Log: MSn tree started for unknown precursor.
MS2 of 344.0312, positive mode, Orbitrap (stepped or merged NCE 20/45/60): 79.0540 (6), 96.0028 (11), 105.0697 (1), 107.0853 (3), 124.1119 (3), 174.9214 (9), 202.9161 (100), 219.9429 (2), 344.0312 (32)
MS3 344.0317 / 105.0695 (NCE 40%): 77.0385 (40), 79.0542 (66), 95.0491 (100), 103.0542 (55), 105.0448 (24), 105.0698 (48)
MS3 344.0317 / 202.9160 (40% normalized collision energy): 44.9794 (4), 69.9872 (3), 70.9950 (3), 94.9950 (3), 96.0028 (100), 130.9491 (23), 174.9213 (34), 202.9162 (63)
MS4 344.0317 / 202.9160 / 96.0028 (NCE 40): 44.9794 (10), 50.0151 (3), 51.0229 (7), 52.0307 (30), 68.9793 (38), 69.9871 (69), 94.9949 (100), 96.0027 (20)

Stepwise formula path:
C14H19BrNO2S+, minus C6H10BrNO2S gives C8H9+
C14H19BrNO2S+, minus C8H15NO gives C6H4BrOS+, minus CBrO gives C5H4S+
ADDUCT	[M+H]+
FORMULA	C14H18BrNO2S
SMILES	Cc1cc(C(=O)N2CCC3(CO)CCCC23)c(Br)s1
NAME	[(3aS,6aR)-1-(2-bromo-5-methylthiophene-3-carbonyl)-octahydrocyclopenta[b]pyrrol-3a-yl]methanol
